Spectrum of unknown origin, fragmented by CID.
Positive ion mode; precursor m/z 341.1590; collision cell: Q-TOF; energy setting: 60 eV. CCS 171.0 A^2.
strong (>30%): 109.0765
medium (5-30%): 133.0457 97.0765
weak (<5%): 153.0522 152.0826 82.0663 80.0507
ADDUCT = [M+H]+
PRECURSOR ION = C16H20F3N4O+
FRAGMENTS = 152.0826 C7H10N3O+, 109.0765 C6H9N2+, 97.0765 C5H9N2+
FORMULA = C16H19F3N4O
RDBE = 8
SMILES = Cc1c(CNC(=O)NC(C)c2cccc(C(F)(F)F)c2)cnn1C
